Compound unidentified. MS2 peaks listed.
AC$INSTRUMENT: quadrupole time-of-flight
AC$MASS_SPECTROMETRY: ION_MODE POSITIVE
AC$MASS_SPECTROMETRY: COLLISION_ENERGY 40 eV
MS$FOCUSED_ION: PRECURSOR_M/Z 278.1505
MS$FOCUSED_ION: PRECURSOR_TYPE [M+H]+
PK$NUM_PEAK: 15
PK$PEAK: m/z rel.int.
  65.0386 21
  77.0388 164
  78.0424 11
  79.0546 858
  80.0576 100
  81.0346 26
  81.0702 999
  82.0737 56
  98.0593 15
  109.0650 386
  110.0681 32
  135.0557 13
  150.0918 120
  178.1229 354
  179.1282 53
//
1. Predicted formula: C14H19N3O3
2. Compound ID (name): 2-cyclobutylidene-N-[(3S,4S)-4-(1H-pyrazol-4-yloxy)oxolan-3-yl]propanamide
3. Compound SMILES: CC(C(=O)NC1COCC1Oc1cn[nH]c1)=C1CCC1
